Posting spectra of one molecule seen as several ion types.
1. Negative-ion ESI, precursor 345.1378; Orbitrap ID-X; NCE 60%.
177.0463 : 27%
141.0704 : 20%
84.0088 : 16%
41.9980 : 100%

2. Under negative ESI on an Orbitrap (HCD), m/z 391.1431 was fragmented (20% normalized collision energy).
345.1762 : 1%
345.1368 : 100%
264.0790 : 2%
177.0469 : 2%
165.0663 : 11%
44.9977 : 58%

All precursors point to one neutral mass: 346.1451 from 345.1378 as [M-H]-, 346.1449 from 391.1431 as [M+HCOO]-.
{"formula": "C19H23ClN2O2", "fragments": "from the [M-H]- precursor, 141.0704 C11H9-, 84.0088 C3H2NO2-, 41.9980 CNO-", "smiles": "Cn1cccc1C(O)CNC(=O)C1(c2ccc(Cl)cc2)CCCC1"}
